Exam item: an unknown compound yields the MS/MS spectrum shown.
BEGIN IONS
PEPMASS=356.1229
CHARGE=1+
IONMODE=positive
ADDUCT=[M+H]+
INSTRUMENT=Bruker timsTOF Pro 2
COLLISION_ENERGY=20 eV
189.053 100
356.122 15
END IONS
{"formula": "C16H16F3N3O3", "smiles": "FC(F)(F)COc1ccc(CNC(=O)c2nc(C)c(C)[nH]c2=O)cc1", "name": "5,6-dimethyl-3-oxo-N-{[4-(2,2,2-trifluoroethoxy)phenyl]methyl}-3,4-dihydropyrazine-2-carboxamide"}
